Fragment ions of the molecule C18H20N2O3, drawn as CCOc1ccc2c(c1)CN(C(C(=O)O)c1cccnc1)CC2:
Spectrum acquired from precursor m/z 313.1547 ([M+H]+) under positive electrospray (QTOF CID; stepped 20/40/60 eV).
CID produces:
m/z,int,assignment
313.156,1.00,C18H21N2O3+
148.083,0.34,
108.045,0.29,C6H6NO+
176.108,0.29,C11H14NO+
120.058,0.19,C8H8O+
267.150,0.18,C17H19N2O+
149.094,0.17,
121.065,0.16,C8H9O+
177.115,0.15,C11H15NO+
92.052,0.12,C6H6N+
136.040,0.11,C7H6NO2+
80.050,0.11,C5H6N+
Collision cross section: 176.4
